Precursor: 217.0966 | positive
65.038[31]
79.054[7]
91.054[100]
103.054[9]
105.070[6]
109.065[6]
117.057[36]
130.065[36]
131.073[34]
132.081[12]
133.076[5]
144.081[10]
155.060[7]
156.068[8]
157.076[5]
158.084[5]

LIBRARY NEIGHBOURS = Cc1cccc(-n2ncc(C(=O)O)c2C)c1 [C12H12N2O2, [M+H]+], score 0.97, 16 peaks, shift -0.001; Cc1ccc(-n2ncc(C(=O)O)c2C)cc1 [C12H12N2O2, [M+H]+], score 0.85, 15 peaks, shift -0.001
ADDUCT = [M+H]+
FORMULA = C12H12N2O2
FRAGMENTS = 156.068 C10H8N2+, 155.060 C10H7N2+, 91.054 C7H7+
SMILES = Cc1ccccc1-n1ncc(C(=O)O)c1C
INSTRUMENT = Orbitrap ID-X
COLLISION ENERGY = 60% (normalized)
